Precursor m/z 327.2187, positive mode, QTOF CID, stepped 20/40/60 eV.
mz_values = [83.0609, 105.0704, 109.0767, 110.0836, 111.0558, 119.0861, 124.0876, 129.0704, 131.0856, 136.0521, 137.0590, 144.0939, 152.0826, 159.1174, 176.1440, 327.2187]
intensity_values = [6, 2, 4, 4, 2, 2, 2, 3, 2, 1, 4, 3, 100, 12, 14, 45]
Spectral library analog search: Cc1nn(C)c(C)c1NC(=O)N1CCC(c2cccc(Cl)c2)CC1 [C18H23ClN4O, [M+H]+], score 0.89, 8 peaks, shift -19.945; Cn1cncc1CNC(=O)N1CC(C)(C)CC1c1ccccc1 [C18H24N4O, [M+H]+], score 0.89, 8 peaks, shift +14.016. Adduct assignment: [M+H]+. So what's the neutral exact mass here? 326.2107. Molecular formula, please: C19H26N4O. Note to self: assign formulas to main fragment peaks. 176.1440 C12H18N+; 159.1174 C12H15+; 152.0826 C7H10N3O+; 144.0939 C11H12+; 137.0590 C6H7N3O+; 110.0836 C6H10N2+; 109.0767 C6H9N2+; 83.0609 C4H7N2+. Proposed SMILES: Cc1ccc(C)c(C2CCCN2C(=O)Nc2c(C)nn(C)c2C)c1.
